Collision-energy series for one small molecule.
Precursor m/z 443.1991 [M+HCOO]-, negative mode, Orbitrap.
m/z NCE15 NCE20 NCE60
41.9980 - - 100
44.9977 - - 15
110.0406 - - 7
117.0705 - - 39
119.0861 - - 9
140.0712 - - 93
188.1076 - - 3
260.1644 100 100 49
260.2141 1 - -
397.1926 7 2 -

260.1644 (C16H22NO2-) dominates at low energy and 41.9980 (CNO-) at high energy.
{"formula": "C23H27FN2O3", "smiles": "CCC(C(=O)NC1CCCC(OC(=O)Nc2ccc(F)cc2)C1)c1ccccc1"}
